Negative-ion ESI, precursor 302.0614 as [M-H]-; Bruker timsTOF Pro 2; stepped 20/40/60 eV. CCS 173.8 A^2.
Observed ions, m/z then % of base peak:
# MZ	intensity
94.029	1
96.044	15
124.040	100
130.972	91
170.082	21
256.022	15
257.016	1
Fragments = 170.082 C8H12NO3-; 130.972 C5H4ClS-; 124.040 C6H6NO2-
Formula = C13H18ClNO3S
Rdbe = 5
Groups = amide; alcohol; thiophene; aryl chloride
Smiles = CCOC1CC(O)(CNC(=O)c2scc(C)c2Cl)C1
Name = 3-chloro-N-[(3-ethoxy-1-hydroxycyclobutyl)methyl]-4-methylthiophene-2-carboxamide
